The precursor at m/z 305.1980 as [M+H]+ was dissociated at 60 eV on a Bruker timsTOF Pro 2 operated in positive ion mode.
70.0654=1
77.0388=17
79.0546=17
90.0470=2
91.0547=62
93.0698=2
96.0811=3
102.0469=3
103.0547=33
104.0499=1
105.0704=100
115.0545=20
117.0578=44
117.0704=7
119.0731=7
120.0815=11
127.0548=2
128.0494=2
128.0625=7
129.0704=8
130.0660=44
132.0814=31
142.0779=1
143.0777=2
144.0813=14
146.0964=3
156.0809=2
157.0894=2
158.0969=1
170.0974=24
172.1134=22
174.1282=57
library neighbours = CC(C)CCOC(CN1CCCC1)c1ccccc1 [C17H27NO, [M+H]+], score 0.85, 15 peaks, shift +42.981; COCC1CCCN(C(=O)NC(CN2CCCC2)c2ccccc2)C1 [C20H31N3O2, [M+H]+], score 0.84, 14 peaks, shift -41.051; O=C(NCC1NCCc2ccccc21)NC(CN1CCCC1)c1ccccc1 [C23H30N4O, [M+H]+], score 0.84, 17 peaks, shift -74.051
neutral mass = 304.1899
formula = C16H24N4O2
fragments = 174.1282 C12H16N+, 105.0704 C8H9+, 91.0547 C7H7+
smiles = CNC(=O)NC(=O)CNC(CN1CCCC1)c1ccccc1
